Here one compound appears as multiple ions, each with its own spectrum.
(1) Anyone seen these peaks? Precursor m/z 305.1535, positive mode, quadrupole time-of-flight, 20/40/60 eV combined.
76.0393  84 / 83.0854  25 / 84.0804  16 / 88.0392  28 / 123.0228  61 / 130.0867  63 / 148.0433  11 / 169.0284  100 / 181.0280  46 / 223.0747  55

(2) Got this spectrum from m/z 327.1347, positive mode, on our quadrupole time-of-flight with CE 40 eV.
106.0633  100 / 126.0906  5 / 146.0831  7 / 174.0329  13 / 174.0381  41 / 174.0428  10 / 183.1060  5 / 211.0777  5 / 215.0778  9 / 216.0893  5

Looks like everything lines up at 304.1462 from 305.1535 as [M+H]+, 304.1455 from 327.1347 as [M+Na]+ neutral.
{"formula": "C13H24N2O4S", "fragments": "from the [M+Na]+ precursor, 106.0633 C5H9NNa+", "smiles": "C1(CN(CC(=O)O)S(=O)(=O)N(C)C2CCCCC2)CC1", "name": "2-{[cyclohexyl(methyl)sulfamoyl](cyclopropylmethyl)amino}acetic acid"}
